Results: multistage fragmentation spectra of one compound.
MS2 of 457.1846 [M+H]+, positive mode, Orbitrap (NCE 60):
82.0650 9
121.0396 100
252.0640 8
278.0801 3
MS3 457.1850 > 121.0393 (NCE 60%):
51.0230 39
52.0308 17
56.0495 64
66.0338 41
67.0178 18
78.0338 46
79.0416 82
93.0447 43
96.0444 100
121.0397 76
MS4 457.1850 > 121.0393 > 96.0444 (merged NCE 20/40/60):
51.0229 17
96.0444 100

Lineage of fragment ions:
C24H24F3N4O2+ -(C18H19F3N2O)-> C6H5N2O+
Formula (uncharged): C24H23F3N4O2
Classification: Piperidines / Benzylpiperidines
Deduced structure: O=C(Nc1cccnc1)N1CCC(Cc2cccc(Oc3ccc(C(F)(F)F)cn3)c2)CC1
Structure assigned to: 1-Piperidinecarboxamide, N-3-pyridinyl-4-[3-[5-(trifluoromethyl)-2-pyridinyl]oxy]phenyl]methyl]-
